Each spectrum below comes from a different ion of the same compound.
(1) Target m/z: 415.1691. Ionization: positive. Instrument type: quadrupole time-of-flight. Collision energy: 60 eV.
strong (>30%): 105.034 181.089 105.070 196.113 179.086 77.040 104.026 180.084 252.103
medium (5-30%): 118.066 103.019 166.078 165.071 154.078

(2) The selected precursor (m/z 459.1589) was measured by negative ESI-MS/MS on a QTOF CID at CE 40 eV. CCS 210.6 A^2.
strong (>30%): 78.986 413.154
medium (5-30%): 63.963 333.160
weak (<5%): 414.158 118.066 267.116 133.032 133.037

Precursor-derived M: 414.1618 from 415.1691 as [M+H]+, 414.1607 from 459.1589 as [M+HCOO]-.
- Which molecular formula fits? C22H26N2O4S
- Annotate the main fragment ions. from the [M+HCOO]- precursor, 413.154 C22H25N2O4S-; 333.160 C21H21N2O2-; 118.066 C8H8N-; 78.986 CH3O2S-; 63.963 O2S-
- Inferred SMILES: c1cc(C)cc(CNC(=O)c2ccc(C(=O)N3CCCC(S(C)(=O)=O)C3)cc2)c1
- Identify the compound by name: 4-(3-methanesulfonylpiperidine-1-carbonyl)-N-[(3-methylphenyl)methyl]benzamide
